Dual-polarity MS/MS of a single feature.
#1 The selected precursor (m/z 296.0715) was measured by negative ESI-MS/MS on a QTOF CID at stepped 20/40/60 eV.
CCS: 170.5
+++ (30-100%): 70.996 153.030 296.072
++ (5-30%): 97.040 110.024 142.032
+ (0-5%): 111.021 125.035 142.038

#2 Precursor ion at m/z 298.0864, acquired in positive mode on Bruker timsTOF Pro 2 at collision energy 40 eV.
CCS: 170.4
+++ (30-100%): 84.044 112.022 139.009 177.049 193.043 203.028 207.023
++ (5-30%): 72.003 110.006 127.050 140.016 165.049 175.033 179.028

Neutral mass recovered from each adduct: 297.0788 from 296.0715 as [M-H]-, 297.0791 from 298.0864 as [M+H]+.
1. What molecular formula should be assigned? C12H15N3O4S
2. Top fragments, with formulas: from the [M+H]+ precursor, 207.023 C9H7N2O2S+, 203.028 C10H7N2OS+, 139.009 C6H5NOS+, 112.022 C5H6NS+, 84.044 C4H6NO+
3. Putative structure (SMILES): COCc1nc(C)c(C(=O)NC2CCC(=O)NC2=O)s1
